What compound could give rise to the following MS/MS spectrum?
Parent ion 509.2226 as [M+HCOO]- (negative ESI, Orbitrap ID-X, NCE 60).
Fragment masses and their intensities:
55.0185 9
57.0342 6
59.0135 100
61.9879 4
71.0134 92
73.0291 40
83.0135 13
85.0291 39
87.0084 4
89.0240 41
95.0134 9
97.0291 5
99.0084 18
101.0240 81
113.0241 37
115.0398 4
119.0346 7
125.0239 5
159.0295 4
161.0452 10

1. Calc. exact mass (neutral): 464.2258
2. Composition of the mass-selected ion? C22H37O13-
3. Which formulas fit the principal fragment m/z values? 113.0241 C5H5O3-, 101.0240 C4H5O3-, 99.0084 C4H3O3-, 89.0240 C3H5O3-, 85.0291 C4H5O2-, 73.0291 C3H5O2-, 71.0134 C3H3O2-, 59.0135 C2H3O2-
4. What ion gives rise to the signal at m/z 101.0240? C4H5O3-
5. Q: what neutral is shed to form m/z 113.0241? C17H32O10
6. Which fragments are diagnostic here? 113.0241 = hexuronic-acid or hexose ring fragment; 59.0135 = acetate or sugar cross-ring ion
7. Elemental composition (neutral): C21H36O11
8. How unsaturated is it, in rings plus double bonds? 4
9. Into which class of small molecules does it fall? Organic oxygen compounds > Organooxygen compounds > Carbohydrates and carbohydrate conjugates
10. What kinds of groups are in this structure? alcohol, glycoside
11. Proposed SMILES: CC12CCC(C(OC3OC(COC4OCC(O)(CO)C4O)C(O)C(O)C3O)C1)C(C)(C)O2
